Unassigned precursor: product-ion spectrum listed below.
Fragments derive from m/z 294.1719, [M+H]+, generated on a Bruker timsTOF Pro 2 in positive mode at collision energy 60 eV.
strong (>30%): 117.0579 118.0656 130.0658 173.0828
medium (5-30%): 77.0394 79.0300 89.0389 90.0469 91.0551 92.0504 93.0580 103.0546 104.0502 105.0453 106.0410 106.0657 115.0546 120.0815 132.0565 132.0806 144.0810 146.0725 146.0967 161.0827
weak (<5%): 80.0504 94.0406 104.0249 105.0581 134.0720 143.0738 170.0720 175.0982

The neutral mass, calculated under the [M+H]+ assumption, is 294.1719 - 1.0073 = 293.1646 Da.
15 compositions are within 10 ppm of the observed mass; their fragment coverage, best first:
C17H19N5 +2.0 ppm, 100%
C14H20FN5O -1.9 ppm, 99%
C14H23N5S -9.5 ppm, 99%
C16H23NO4 +6.5 ppm, 92%
C16H24ClN3 -4.3 ppm, 88%
Fragment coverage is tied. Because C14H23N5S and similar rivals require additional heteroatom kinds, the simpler C17H19N5 is chosen (+2.0 ppm; RDBE 11).
Interpreting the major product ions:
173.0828 C9H9N4+, loss of C8H11N
161.0827 C8H9N4+, loss of C9H11N
144.0810 C10H10N+, loss of C7H10N4
132.0565 C7H6N3+, loss of C10H14N2
130.0658 C9H8N+, loss of C8H12N4
120.0815 C8H10N+, loss of C9H10N4
118.0656 C8H8N+, loss of C9H12N4
117.0579 C8H7N+, loss of C9H13N4
106.0410 C5H4N3+, loss of C12H16N2
Annotated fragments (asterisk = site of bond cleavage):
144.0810 *CCCC(C*)c1ccncc1
132.0565 *c1cc(C#N)nc(CC)n1
106.0410 *c1cc(C#N)nc(*)n1
The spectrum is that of 2-ethyl-6-[3-(pyridin-4-yl)piperidin-1-yl]pyrimidine-4-carbonitrile, C17H19N5, SMILES CCc1nc(C#N)cc(N2CCCC(c3ccncc3)C2)n1.
